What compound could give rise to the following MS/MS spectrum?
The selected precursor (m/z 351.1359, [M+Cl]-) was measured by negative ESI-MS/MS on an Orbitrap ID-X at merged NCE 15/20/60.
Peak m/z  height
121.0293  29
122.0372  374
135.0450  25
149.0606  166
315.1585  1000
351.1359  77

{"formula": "C19H24O4", "smiles": "C(c1ccc(O)c(O)c1)C(C)C(C)Cc1ccc(O)c(OC)c1"}
